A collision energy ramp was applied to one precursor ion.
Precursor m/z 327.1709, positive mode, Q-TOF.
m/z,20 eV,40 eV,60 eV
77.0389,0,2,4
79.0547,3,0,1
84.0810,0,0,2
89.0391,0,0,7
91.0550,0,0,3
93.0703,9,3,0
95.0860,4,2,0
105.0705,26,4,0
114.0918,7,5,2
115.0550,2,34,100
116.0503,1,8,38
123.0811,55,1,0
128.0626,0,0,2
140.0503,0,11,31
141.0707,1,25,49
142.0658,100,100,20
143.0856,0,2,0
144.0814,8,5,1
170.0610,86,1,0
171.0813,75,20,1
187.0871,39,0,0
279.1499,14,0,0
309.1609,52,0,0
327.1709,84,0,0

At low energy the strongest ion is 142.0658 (C10H8N+), but at high energy 115.0550 (C9H7+) outgrows it.
Fragmented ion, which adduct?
[M+H]+
State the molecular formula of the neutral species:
C19H22N2O3
Best-matching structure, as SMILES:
O=C(NC1CC(O)C12CCOCC2)C1(c2cccc(C#N)c2)CC1
